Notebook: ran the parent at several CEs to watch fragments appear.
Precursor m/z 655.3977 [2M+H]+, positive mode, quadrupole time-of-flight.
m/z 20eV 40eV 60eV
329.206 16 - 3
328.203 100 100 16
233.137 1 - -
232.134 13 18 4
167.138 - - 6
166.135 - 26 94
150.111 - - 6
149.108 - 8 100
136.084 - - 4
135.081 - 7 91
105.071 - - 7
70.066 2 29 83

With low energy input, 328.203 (C19H26N3O2+) is the prominent product ion; with high energy input, 149.108 (C9H13N2+) is.
Identify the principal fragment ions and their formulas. 328.203 C19H26N3O2+, 232.134 C14H18NO2+, 166.135 C9H16N3+, 149.108 C9H13N2+, 135.081 C9H11O+, 70.066 C4H8N+. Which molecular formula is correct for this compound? C19H25N3O2. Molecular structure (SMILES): Cc1n[nH]c(C)c1C1CCCN1C(=O)Cc1cc(C)ccc1OC. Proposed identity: 1-[2-(3,5-dimethyl-1H-pyrazol-4-yl)pyrrolidin-1-yl]-2-(2-methoxy-5-methylphenyl)ethan-1-one.
